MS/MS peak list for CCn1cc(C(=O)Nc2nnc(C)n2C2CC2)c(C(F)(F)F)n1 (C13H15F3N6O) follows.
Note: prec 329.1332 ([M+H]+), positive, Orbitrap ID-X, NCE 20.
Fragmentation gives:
191.043, 191
269.115, 21
289.121, 250
309.127, 272
329.133, 1000
